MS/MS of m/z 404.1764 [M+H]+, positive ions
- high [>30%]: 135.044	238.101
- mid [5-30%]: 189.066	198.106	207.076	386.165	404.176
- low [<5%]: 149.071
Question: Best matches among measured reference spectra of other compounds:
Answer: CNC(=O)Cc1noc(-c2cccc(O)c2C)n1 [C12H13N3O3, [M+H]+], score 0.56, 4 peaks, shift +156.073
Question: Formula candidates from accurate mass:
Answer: C11H24ClF6N7 (+1.3 ppm), C16H24ClF2N7O (-1.9 ppm), C19H25N5O3S (+3.3 ppm); 56 CHNOPSFCl formulas within 5 ppm
Question: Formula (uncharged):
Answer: C19H25N5O3S
Question: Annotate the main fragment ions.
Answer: 238.101 C11H16N3OS+; 189.066 C10H9N2O2+; 135.044 C8H7O2+
Question: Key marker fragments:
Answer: 135.044 = methylenedioxybenzyl or methoxybenzoyl
Question: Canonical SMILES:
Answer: C(=O)(NNC(=O)CSc1nnc(C2CCCCC2)n1C)c1ccc(OC)cc1
Question: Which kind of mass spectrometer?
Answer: Orbitrap ID-X
Question: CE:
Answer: NCE 30
